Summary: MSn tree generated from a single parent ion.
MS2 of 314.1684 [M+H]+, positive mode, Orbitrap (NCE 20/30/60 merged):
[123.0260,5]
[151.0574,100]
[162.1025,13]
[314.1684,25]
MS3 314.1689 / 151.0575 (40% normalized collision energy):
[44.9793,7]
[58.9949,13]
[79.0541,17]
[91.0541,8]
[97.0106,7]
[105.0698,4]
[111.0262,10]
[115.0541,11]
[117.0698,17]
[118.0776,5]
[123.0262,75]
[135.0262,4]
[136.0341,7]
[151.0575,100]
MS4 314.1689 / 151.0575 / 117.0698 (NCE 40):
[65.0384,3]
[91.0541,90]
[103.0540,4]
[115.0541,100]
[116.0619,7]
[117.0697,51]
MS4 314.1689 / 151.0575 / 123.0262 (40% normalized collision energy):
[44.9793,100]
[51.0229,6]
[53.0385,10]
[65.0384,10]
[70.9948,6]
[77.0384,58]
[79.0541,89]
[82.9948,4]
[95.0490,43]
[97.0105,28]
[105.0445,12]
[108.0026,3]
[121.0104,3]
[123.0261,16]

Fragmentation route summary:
C18H24N3S+, minus C9H13N3 gives C9H11S+, minus H2S gives C9H9+
C18H24N3S+, minus C9H13N3 gives C9H11S+, minus C2H4 gives C7H7S+
formula: C18H23N3S
smiles: c1ccc(N2CCN(Cc3csc4c3CCCC4)CC2)nc1
name: 1-(PYRIDIN-2-YL)-4-[(4,5,6,7-TETRAHYDRO-1-BENZOTHIOPHEN-3-YL)METHYL]PIPERAZINE
